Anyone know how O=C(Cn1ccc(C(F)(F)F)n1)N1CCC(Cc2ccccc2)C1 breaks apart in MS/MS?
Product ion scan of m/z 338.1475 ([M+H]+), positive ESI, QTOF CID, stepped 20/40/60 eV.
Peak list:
91.0550 : 28.9;
105.0708 : 9.9;
117.0707 : 10.0;
131.0864 : 15.1;
145.1024 : 8.9;
149.0332 : 27.4 [C5H4F3N2+];
174.1289 : 12.2;
338.1483 : 100.0 [C17H19F3N3O+]
CCS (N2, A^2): 175.4
